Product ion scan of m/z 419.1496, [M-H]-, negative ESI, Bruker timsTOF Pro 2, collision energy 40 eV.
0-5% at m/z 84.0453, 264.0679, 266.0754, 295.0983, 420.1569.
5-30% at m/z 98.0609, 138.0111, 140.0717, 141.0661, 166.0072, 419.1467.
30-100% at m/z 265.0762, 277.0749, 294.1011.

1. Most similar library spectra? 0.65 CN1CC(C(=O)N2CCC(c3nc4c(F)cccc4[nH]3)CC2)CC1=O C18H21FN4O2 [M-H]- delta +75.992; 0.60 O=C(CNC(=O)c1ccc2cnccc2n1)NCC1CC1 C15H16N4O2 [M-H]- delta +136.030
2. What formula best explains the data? C20H25ClN4O4
3. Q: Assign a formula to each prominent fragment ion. 294.1011 C14H17ClN3O2-; 277.0749 C14H14ClN2O2-; 166.0072 C8H5ClNO-; 141.0661 C6H9N2O2-; 140.0717 C7H10NO2-
4. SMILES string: O=C(CN1CCCC1=O)NCC(NC(=O)CN1CCCC1=O)c1ccc(Cl)cc1
